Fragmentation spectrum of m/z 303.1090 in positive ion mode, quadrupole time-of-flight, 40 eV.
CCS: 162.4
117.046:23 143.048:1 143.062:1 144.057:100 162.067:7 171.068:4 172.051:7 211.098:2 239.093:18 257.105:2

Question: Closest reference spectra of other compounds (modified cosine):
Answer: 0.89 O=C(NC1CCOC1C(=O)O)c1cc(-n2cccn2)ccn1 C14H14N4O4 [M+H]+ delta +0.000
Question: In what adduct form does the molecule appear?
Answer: [M+H]+
Question: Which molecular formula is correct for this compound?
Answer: C14H14N4O4
Question: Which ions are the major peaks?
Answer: 239.093 C13H11N4O+; 144.057 C8H6N3+; 117.046 C7H5N2+
Question: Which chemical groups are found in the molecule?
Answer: carboxylic acid, amide, pyridine, pyrazole
Question: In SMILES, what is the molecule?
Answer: O=C(NC1CCOC1C(=O)O)c1cccc(-n2cccn2)n1
